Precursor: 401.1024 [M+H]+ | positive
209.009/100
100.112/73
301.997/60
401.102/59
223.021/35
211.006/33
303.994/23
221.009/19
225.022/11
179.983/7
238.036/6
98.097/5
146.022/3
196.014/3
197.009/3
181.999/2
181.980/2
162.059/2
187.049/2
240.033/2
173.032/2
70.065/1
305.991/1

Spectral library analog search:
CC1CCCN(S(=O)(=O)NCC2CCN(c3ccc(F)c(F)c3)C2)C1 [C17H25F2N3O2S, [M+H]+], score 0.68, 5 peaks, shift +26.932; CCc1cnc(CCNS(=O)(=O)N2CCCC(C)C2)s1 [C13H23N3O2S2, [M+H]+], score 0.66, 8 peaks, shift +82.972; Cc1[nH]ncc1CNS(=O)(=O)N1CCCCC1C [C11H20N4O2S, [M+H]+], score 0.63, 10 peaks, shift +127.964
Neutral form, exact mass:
400.0948
Possible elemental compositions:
C14H20ClF3N4O2S (+0.9 ppm), C15H21N4O5PS (-4.8 ppm), C11H14FN10O4P (+7.5 ppm), C18H22Cl2F4O (-8.1 ppm), C13H21ClF4O7 (+9.8 ppm); 211 CHNOPSFCl formulas within 10 ppm
Predicted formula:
C14H20ClF3N4O2S
Compound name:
N-(2-{[3-chloro-5-(trifluoromethyl)pyridin-2-yl]amino}ethyl)azepane-1-sulfonamide
Candidate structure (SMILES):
O=S(=O)(NCCNc1ncc(C(F)(F)F)cc1Cl)N1CCCCCC1
Instrument:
Bruker timsTOF Pro 2
Which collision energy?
stepped 20/40/60 eV
Collision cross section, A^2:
185.8
